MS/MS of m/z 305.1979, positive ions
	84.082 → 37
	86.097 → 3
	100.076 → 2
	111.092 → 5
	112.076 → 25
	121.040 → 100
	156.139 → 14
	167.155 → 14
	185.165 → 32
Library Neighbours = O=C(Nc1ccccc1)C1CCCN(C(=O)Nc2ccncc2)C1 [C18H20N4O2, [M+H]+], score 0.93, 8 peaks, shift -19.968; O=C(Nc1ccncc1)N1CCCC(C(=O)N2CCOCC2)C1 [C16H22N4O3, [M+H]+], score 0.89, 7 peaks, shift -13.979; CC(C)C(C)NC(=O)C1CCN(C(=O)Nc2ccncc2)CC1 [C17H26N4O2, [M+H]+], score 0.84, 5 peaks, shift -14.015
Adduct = [M+H]+
Neutral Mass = 304.1899
Formula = C16H24N4O2
Diagnostic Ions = 84.082 = tetrahydropyridinium (piperidine type)
Smiles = CC(C)CNC(=O)C1CCCN(C(=O)Nc2ccncc2)C1
Name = N3-(2-methylpropyl)-N1-(pyridin-4-yl)piperidine-1,3-dicarboxamide
Instrument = Bruker timsTOF Pro 2
Collision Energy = 40 eV
Ccs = 178.6
